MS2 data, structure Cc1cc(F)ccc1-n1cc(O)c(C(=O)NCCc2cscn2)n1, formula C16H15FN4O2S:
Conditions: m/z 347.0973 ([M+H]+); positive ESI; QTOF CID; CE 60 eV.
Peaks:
83.029 6
85.011 20
100.022 13 C4H6NS+
109.045 87 C7H6F+
112.022 70 C5H6NS+
114.017 4
116.050 7
129.048 6 C5H9N2S+
134.040 2
135.048 26
136.056 100
146.040 6
164.051 7
173.051 2 C10H6FN2+
219.057 35 C11H8FN2O2+
CCS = 185.6
